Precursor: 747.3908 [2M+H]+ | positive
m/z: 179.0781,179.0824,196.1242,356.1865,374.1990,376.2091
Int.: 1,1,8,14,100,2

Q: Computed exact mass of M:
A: 373.1914
Q: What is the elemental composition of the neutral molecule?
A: C19H24FN5O2
Q: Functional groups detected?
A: amide; pyridine; pyrazole; aryl fluoride
Q: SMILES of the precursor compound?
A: CC1Cc2c(C(=O)N3CCCN(c4cncc(F)c4)CC3)n[nH]c2C(C)O1
Q: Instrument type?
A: Bruker timsTOF Pro 2
Q: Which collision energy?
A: 20/40/60 eV combined
Q: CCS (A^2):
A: 261.2
